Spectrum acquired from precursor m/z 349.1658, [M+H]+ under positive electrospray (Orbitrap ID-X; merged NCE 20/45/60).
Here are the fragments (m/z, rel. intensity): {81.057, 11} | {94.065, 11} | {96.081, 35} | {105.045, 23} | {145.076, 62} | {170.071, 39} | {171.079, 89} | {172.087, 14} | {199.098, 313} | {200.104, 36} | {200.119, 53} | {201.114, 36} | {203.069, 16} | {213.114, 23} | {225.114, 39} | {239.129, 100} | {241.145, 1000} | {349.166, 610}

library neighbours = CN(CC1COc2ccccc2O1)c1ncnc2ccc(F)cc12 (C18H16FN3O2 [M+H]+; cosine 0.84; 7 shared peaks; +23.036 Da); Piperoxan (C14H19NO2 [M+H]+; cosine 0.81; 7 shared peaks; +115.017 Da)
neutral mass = 348.1586
formula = C20H20N4O2
fragments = 241.145 C14H17N4+; 239.129 C14H15N4+; 199.098 C11H11N4+
smiles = Cc1cc(N(C)CC2COc3ccccc3O2)nc(-c2cccnc2)n1
